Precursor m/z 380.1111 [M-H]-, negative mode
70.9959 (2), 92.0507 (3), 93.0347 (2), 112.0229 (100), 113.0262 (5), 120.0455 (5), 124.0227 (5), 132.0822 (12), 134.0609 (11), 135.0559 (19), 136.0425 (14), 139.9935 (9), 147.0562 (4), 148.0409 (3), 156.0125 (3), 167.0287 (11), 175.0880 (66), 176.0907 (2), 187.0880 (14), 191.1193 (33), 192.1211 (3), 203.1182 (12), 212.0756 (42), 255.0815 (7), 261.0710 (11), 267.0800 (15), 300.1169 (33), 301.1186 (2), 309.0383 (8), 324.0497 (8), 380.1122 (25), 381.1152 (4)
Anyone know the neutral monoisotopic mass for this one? 381.1181
Which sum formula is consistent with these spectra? C17H23N3O3S2
Major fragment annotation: 309.0383 C13H13N2O3S2-; 267.0800 C12H15N2O3S-; 212.0756 C10H14NO2S-; 167.0287 C7H7N2OS-; 136.0425 C4H10NO2S-; 134.0609 C8H8NO-; 132.0822 C9H10N-; 112.0229 C5H6NS-
Q: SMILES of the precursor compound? Cc1nc(CCNC(=O)c2ccc(S(=O)(=O)NC(C)(C)C)cc2)cs1
Proposed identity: 4-(tert-butylsulfamoyl)-N-[2-(2-methyl-1,3-thiazol-4-yl)ethyl]benzamide
Instrument: Bruker timsTOF Pro 2
Collision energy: 40 eV
Collision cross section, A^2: 199.3
